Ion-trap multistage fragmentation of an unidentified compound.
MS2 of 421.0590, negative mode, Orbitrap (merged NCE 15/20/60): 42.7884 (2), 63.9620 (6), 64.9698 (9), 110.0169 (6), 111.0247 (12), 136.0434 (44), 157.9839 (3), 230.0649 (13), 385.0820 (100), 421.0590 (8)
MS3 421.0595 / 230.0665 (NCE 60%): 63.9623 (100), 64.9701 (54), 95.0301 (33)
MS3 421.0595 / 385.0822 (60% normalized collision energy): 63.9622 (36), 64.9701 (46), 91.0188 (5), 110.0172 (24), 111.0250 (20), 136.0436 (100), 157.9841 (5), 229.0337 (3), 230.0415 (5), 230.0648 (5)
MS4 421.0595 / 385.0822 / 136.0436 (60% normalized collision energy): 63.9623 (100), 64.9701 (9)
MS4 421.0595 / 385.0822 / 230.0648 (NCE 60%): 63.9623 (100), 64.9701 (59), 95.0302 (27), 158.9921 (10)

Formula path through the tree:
C17H17ClF3N2O3S-, minus ClH gives C17H16F3N2O3S-, minus C13H6F3NO gives C4H10NO2S-
{"adduct": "[M+Cl]-", "formula": "C17H17F3N2O3S", "smiles": "CCC(C)NS(=O)(=O)c1ccc(F)c(C(=O)Nc2ccc(F)c(F)c2)c1"}
